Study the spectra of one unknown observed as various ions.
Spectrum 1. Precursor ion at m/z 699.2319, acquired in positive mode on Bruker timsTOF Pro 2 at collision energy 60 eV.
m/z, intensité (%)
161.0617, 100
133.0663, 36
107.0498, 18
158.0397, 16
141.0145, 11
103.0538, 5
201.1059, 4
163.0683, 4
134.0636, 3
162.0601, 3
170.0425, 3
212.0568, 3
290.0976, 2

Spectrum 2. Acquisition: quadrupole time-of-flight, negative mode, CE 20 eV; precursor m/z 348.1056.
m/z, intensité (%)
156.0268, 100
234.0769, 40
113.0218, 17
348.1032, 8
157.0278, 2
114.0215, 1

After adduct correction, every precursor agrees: 349.1123 from 699.2319 as [2M+H]+; 349.1129 from 348.1056 as [M-H]-.
{"formula": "C18H17F2NO4", "fragments": "from the [M-H]- precursor, 234.0769 C12H12NO4-, 156.0268 C7H4F2NO-, 113.0218 C6H3F2-", "smiles": "c1(F)cccc(F)c1C(=O)NCC(Cc1ccc(O)cc1)C(=O)OC"}
